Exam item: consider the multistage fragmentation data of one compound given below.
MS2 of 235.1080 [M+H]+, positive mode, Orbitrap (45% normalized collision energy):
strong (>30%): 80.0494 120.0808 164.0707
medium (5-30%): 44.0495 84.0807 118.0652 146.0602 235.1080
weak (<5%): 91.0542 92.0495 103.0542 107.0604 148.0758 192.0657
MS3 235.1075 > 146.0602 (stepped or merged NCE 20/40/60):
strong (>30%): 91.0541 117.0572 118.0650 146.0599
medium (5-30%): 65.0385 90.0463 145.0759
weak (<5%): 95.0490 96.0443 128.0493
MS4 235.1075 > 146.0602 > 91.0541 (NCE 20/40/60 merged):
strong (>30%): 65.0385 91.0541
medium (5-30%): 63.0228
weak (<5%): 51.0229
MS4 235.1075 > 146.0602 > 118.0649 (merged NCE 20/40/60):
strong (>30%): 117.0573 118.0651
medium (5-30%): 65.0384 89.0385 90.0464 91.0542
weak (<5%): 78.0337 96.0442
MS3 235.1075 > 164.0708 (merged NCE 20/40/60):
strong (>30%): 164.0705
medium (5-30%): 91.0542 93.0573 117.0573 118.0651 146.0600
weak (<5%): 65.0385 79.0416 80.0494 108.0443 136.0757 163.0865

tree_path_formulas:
C12H15N2O3+ -(C3H7NO2)-> C9H8NO+ -(C2HNO)-> C7H7+
C12H15N2O3+ -(C3H7NO2)-> C9H8NO+ -(CO)-> C8H8N+
C12H15N2O3+ -(C3H5NO)-> C9H10NO2+
1. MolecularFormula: C12H14N2O3
2. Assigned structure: CCN1C(=O)CC(C(=O)O)C1c1cccnc1
